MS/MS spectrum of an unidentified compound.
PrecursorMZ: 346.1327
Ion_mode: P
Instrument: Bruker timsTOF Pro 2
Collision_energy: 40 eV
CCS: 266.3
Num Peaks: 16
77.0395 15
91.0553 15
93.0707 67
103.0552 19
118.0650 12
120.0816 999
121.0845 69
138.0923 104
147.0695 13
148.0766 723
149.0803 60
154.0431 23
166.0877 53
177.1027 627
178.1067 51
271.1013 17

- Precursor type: [M+H]+
- what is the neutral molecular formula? C18H20ClN3O2
- Deduced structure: Cc1ccc(NC(=O)CNC(=O)c2ccc(C(C)C)cn2)c(Cl)c1
- Proposed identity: N-(2-chloro-4-methylphenyl)-2-{[5-(propan-2-yl)pyridin-2-yl]formamido}acetamide
